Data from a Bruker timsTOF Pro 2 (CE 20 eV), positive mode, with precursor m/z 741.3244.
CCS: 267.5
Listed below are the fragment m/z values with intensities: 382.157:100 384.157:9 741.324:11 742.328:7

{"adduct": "[2M+Na]+", "formula": "C19H25N3O2S", "precursor_ion": "C38H50N6NaO4S2+"}
